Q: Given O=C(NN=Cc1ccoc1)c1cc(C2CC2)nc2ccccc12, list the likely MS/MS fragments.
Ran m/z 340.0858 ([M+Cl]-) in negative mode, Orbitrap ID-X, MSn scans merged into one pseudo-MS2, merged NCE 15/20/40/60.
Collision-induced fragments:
304.109	100
168.082	33
276.114	32
108.033	24
277.098	16
41.998	13
79.030	12
249.103	10
107.025	9
80.014	9
81.022	8
65.998	8
44.014	5
258.104	4
92.014	3
80.038	3
